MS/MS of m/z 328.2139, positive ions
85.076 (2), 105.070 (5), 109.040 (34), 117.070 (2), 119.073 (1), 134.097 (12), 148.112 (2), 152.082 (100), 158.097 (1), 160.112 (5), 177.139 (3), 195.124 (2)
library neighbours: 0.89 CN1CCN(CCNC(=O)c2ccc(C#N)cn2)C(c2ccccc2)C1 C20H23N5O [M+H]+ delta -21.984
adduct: [M+H]+
candidate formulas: C18H25N5O (+2.2 ppm), C13H25F4N5 (+6.2 ppm), C13H31FN3O3P (-6.4 ppm), C12H30ClN5O3 (+8.9 ppm); 17 CHNOPSFCl formulas within 10 ppm
formula: C18H25N5O
fragments: 160.112 C11H14N+, 152.082 C7H10N3O+, 134.097 C9H12N+, 109.040 C5H5N2O+, 105.070 C8H9+
smiles: CN1CCN(CCNC(=O)c2ccnn2C)C(c2ccccc2)C1
instrument: Bruker timsTOF Pro 2
collision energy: 40 eV
ccs: 178.3
